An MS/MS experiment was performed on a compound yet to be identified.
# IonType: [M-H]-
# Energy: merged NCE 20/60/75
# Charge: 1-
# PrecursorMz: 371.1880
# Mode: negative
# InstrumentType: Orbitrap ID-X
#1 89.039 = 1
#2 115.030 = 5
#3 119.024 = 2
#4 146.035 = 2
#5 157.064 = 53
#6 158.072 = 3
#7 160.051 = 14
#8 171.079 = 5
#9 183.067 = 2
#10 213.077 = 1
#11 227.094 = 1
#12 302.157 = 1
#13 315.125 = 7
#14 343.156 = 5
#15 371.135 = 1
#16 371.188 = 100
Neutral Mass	372.1950
Precursor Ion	C23H23N4O-
Fragments	343.156 C21H19N4O-; 315.125 C19H15N4O-; 157.064 C9H7N3-
Neutral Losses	C2H4 (ethylene) to 343.156
Formula	C23H24N4O
Rdbe	14
Groups	amide, benzene ring, piperidine, pyrrolidine
Smiles	Cc1nc(-c2ccc(C(=O)N3C4CCC3CC(c3ccccc3)C4)cc2)n[nH]1
Name	(1R,3R,5S)-8-[4-(5-methyl-4H-1,2,4-triazol-3-yl)benzoyl]-3-phenyl-8-azabicyclo[3.2.1]octane
